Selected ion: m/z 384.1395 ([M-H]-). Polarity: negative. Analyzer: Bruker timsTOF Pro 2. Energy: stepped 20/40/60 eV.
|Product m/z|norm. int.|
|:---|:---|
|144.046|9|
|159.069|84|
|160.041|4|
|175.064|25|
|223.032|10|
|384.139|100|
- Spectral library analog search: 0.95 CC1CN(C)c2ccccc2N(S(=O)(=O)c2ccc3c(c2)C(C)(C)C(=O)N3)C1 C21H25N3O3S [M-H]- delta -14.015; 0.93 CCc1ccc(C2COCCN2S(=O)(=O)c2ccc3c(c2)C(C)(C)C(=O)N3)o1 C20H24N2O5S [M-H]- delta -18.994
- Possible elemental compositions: C20H20F5NO (+0.7 ppm), C20H23N3O3S (+2.0 ppm), C14H26Cl2FN5O2 (+5.2 ppm), C25H23NOS (-8.5 ppm); 104 CHNOPSFCl formulas within 10 ppm
- Composition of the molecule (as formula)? C20H23N3O3S
- Determine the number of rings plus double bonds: 11
- Which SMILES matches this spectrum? CN1CCN(S(=O)(=O)c2ccc3c(c2)C(C)(C)C(=O)N3)c2ccccc2C1
